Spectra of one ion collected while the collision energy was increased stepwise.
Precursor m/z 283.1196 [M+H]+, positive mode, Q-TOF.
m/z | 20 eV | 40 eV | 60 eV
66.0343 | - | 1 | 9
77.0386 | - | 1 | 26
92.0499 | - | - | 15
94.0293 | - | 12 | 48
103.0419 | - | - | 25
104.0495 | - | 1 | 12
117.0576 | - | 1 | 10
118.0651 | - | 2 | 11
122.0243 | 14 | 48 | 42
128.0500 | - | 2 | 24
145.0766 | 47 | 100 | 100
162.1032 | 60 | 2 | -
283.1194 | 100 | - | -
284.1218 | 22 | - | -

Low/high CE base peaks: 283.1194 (C15H15N4O2+) / 145.0766 (C9H9N2+).
Fragments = 162.1032 C9H12N3+, 145.0766 C9H9N2+, 128.0500 C9H6N+, 122.0243 C6H4NO2+, 94.0293 C5H4NO+, 77.0386 C6H5+
Formula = C15H14N4O2
Smiles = Cn1c(CNC(=O)c2ccc(O)nc2)nc2ccccc21
